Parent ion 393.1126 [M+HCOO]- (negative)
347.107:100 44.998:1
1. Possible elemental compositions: C17H20N2O4S (+0.1 ppm), C20H16F4O (+1.9 ppm), C9H20Cl2F2N8 (-3.5 ppm), C12H20F4N2O3S (+3.8 ppm), C18H21O5P (+5.0 ppm); 49 CHNOPSFCl formulas within 5 ppm
2. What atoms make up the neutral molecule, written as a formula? C17H20N2O4S
3. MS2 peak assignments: 347.107 C17H19N2O4S-
4. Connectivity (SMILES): c1c(C(=O)N2CCC(c3ccccc3C)C2)coc1S(=O)(=O)NC
5. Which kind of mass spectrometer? Orbitrap ID-X
6. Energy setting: 15% (normalized)
